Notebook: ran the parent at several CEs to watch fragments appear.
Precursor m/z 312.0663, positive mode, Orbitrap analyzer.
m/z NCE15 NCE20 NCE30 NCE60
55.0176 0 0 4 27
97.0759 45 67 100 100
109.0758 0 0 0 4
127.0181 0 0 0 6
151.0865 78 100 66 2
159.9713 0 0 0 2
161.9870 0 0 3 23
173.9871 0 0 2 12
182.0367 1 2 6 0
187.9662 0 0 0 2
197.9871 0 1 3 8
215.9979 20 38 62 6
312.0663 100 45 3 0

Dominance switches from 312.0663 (C14H16Cl2N3O+) to 97.0759 (C5H9N2+) across the collision energy range.
{"adduct": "[M+H]+", "formula": "C14H15Cl2N3O", "smiles": "Cc1cc(C)n(CCC(=O)Nc2cc(Cl)cc(Cl)c2)n1"}
